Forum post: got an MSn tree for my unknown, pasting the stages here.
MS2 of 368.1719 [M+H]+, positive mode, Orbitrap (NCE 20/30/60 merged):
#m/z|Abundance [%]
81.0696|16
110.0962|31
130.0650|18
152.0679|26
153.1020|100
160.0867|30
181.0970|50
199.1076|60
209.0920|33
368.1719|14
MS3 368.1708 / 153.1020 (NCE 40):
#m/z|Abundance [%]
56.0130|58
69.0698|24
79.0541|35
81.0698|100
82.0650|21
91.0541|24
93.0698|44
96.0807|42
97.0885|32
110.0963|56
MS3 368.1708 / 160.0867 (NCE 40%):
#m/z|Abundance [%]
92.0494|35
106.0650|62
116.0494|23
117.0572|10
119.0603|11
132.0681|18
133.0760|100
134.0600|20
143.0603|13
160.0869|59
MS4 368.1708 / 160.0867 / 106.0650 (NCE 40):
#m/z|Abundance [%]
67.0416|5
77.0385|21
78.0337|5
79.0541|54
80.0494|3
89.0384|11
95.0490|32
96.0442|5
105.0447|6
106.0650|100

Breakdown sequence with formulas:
C19H22N5O3+, minus C11H9N3O2 gives C8H13N2O+
C19H22N5O3+, minus C10H12N2O3 gives C9H10N3+, minus C2H2N2 gives C7H8N+
{"formula": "C19H21N5O3", "smiles": "O=C(CN1C(=O)NC2(CCCCC2)C1=O)Nc1cccc(-c2cn[nH]c2)c1"}
